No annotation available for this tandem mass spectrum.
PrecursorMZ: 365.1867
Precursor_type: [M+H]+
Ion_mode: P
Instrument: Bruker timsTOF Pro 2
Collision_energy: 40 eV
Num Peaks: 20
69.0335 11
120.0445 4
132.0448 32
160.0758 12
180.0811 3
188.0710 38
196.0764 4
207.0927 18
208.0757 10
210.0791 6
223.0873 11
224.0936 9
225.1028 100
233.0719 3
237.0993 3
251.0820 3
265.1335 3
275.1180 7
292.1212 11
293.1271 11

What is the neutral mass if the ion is [M+H]+? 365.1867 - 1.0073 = 364.1794 Da.
61 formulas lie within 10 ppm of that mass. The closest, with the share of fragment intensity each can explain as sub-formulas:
C15H24N8OS +0.1 ppm, 75%
C13H26FN6O3P +1.7 ppm, 66%
C22H24N2O3 +2.0 ppm, 99%
C16H25N6O2P +4.8 ppm, 81%
C15H21FN8O2 +6.2 ppm, 88%
Chosen: C22H24N2O3. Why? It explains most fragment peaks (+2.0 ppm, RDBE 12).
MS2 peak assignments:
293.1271 C18H17N2O2+, loss of C4H8O
292.1212 C18H16N2O2+, loss of C4H9O
225.1028 C14H13N2O+, loss of C8H12O2
223.0873 C14H11N2O+, loss of C8H14O2
207.0927 C14H11N2+, loss of C8H14O3
188.0710 C11H10NO2+, loss of C11H15NO
160.0758 C10H10NO+, loss of C12H15NO2
132.0448 C8H6NO+, loss of C14H19NO2
69.0335 C4H5O+, loss of C18H20N2O2
Final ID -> c1(NC(=O)c2cccc(NC(=O)C3CC3)c2)cccc(COCC2CC2)c1 | C22H24N2O3
